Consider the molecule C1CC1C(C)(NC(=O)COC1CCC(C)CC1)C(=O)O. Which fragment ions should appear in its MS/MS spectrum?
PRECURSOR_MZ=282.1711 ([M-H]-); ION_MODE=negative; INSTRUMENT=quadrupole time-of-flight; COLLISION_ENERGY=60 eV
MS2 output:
tall (30-100%): 109.065 111.082 128.073. medium (5-30%): 84.081. short (0-5%): 71.051 74.024 82.066 84.045.
